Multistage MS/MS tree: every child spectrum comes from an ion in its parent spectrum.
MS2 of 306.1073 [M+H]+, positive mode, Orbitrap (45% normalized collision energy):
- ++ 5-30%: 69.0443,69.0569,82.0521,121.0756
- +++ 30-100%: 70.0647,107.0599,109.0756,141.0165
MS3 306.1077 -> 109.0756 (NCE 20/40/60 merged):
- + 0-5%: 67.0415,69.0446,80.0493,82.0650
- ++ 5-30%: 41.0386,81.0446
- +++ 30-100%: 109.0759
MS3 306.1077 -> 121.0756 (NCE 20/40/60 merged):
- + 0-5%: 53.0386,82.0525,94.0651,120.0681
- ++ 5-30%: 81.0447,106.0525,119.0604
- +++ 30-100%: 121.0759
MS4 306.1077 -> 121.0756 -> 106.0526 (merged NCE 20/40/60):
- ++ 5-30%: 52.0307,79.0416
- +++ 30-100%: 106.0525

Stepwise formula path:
C15H17FN3OS+ -(C9H8FNOS)-> C6H9N2+
C15H17FN3OS+ -(C8H8FNOS)-> C7H9N2+ -(CH3)-> C6H6N2+
{"formula": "C15H16FN3OS", "smiles": "O=C(CSc1ccc(F)cc1)N1CC(Cn2ccnc2)C1"}
